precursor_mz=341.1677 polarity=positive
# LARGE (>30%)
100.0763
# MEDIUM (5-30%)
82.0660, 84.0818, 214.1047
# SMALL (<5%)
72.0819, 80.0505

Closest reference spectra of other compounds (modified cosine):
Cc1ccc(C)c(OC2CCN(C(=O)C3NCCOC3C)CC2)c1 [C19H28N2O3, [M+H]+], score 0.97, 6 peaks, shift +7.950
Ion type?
[M+H]+
MolecularFormula:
C17H22F2N2O3
What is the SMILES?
CC1OCCNC1C(=O)N1CCC(Oc2ccc(F)cc2F)CC1
Which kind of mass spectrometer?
Bruker timsTOF Pro 2
Collision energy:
40 eV
Collision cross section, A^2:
173.2
